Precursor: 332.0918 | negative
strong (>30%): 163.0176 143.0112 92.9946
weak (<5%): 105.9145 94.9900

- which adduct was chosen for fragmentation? [M-H]-
- Identify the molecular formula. C15H15F4NO3
- Which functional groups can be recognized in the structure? carboxylic acid; amide; benzene ring; trifluoromethyl; aryl fluoride
- What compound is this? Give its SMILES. O=C(NC1CCC(C(=O)O)CC1)c1ccc(F)c(C(F)(F)F)c1
- Which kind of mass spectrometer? Bruker timsTOF Pro 2
- CE: 60 eV
- CCS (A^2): 189.3
